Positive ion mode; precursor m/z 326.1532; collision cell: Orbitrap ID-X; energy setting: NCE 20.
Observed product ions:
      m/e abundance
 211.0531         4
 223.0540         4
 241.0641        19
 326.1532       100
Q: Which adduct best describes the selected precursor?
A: [M+H]+
Q: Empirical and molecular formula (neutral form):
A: C15H23N3O3S
Q: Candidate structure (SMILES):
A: O=S(=O)(c1cccnc1N1CCC(CO)C1)N1CCCCC1
